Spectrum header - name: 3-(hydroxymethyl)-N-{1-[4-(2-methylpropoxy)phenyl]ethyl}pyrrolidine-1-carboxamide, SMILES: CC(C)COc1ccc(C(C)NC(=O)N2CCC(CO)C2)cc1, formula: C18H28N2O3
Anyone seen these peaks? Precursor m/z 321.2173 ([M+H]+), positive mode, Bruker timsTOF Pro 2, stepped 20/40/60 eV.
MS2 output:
m/z | abundance | Ion
----- | ----- | -----
77.039 | 13 | C6H5+
91.055 | 9 | C7H7+
93.070 | 10 | C7H9+
103.055 | 13 | C8H7+
121.065 | 100 | C8H9O+
128.071 | 20 | C6H10NO2+
145.098 | 11 | C6H13N2O2+
177.128 | 53 | C12H17O+
CCS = 188.6
